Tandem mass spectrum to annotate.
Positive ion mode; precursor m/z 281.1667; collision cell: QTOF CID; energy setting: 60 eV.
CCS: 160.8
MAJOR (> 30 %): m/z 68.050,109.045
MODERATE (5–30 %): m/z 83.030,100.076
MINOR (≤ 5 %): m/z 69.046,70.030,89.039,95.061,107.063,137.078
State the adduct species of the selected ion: [M+H]+. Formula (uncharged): C15H21FN2O2. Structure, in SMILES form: COC1CNC(C(=O)NCCCc2cccc(F)c2)C1.
